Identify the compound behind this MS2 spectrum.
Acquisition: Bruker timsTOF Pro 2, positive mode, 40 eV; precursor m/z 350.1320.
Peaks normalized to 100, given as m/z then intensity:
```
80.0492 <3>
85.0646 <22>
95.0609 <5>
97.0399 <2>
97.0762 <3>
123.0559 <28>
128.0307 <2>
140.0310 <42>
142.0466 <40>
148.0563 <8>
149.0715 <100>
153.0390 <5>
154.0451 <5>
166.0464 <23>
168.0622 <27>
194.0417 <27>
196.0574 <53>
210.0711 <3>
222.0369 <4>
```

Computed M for [M+H]+: 350.1320 - 1.0073 = 349.1247
Of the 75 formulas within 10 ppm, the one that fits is C17H17F2N3O3 (+2.7 ppm, RDBE 10).
MS2 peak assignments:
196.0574 C10H8F2NO+, loss of C7H10N2O2
194.0417 C10H6F2NO+, loss of C7H12N2O2
168.0622 C9H8F2N+, loss of C8H10N2O3
166.0464 C9H6F2N+, loss of C8H12N2O3
149.0715 C8H9N2O+, loss of C9H9F2NO2
142.0466 C7H6F2N+, loss of C10H12N2O3
140.0310 C7H4F2N+, loss of C10H14N2O3
Product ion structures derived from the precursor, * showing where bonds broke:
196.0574 *C1CC(=O)N(c2ccc(F)cc2F)C1
194.0417 *C1CC(=O)N(c2ccc(F)cc2F)C1
142.0466 *CN(*)c1ccc(F)cc1F
140.0310 *CN(*)c1ccc(F)cc1F
The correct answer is 1-(2,4-difluorophenyl)-4-[3-(1-methoxycyclobutyl)-1,2,4-oxadiazol-5-yl]pyrrolidin-2-one, C17H17F2N3O3, SMILES COC1(c2noc(C3CC(=O)N(c4ccc(F)cc4F)C3)n2)CCC1.
